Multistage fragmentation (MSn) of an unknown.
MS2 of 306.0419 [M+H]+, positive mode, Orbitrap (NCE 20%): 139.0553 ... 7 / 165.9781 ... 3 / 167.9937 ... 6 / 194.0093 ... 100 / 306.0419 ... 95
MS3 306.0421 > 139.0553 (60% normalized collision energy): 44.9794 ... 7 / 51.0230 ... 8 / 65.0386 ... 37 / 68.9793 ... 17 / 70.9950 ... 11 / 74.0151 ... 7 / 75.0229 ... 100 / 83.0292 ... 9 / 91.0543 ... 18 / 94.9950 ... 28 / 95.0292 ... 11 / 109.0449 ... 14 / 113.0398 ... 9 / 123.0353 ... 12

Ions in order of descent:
C15H13FNOS2+ -(C7H5NS2)-> C8H8FO+
What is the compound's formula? C15H12FNOS2. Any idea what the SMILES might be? Fc1ccccc1OCCSc1nc2ccccc2s1. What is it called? Bernzothiazole, 2-[2-(2-fluorophenoxy)ethylthio]-.
